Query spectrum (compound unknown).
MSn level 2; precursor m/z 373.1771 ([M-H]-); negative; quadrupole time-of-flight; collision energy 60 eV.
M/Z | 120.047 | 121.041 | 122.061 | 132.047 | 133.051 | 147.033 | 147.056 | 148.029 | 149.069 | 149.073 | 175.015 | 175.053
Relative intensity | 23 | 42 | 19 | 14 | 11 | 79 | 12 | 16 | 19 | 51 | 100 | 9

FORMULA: C20H26N2O5
SMILES: O=C(CC1CCOC1)Nc1cccc2c1OCCN2C(=O)CC1CCOC1
